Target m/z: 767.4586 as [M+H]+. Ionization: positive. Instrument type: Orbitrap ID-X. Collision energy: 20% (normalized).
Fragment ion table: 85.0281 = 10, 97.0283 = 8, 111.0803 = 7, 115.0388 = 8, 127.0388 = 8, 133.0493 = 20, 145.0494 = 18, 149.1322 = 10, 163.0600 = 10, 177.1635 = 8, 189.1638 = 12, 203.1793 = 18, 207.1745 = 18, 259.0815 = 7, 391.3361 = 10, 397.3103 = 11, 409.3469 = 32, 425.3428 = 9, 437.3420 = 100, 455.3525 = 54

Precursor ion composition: C41H67O13+. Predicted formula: C41H66O13. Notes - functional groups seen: carboxylic acid; alcohol; glycoside. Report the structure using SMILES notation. CC1(C)CCC2(C(=O)O)CCC3(C)C(=CCC4C5(C)CCC(OC6OCC(O)C(O)C6OC6OC(CO)C(O)C(O)C6O)C(C)(CO)C5CCC43C)C2C1. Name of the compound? Cauloside C.
